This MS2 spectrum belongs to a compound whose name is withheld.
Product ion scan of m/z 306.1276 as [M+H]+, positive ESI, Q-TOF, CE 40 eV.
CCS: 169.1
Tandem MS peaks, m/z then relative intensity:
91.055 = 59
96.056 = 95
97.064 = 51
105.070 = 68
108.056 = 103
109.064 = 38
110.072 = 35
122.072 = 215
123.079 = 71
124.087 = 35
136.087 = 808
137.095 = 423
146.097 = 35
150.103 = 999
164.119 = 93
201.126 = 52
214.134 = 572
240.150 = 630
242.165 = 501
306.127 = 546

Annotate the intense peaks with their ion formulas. 240.150 C15H18N3+, 150.103 C8H12N3+, 136.087 C7H10N3+. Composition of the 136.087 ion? C7H10N3+. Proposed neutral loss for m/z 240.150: H2O2S. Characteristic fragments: 91.055 = benzyl/tropylium. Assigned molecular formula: C15H19N3O2S. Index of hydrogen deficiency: 8. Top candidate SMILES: O=S1(=O)CCc2nnc(CCCc3ccccc3)n2CC1.
